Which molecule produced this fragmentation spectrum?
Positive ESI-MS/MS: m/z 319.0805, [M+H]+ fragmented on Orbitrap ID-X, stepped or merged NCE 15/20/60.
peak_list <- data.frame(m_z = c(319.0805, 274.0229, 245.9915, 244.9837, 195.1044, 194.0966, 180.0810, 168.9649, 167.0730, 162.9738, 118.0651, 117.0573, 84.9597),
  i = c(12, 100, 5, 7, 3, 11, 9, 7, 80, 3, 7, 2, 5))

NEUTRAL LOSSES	C2H7N (dimethylamine or ethylamine) to 274.0229
FORMULA	C16H19BrN2
SMILES	CN(C)CCC(c1ccc(Br)cc1)c1ccccn1
NAME	Brompheniramine
